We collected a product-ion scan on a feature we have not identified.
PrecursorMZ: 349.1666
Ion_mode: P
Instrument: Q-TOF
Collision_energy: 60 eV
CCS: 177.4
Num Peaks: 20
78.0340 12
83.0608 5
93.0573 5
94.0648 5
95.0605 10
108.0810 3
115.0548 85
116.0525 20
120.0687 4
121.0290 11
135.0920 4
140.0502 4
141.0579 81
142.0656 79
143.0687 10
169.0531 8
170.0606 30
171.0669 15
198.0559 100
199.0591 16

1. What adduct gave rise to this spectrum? [M+H]+
2. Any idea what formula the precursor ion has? C20H21N4O2+
3. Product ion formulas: 198.0559 C12H8NO2+; 170.0606 C11H8NO+; 142.0656 C10H8N+; 141.0579 C10H7N+; 121.0290 C7H5O2+; 95.0605 C5H7N2+; 94.0648 C6H8N+; 78.0340 C5H4N+
4. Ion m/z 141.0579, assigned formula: C10H7N+
5. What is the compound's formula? C20H20N4O2
6. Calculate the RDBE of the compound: 13
7. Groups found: amide, benzene ring, pyridine, pyrrolidine, pyrazole
8. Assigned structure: Cn1cc(C2CCCN2C(=O)c2ccc(Oc3cccnc3)cc2)cn1
9. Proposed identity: 3-{4-[2-(1-methyl-1H-pyrazol-4-yl)pyrrolidine-1-carbonyl]phenoxy}pyridine
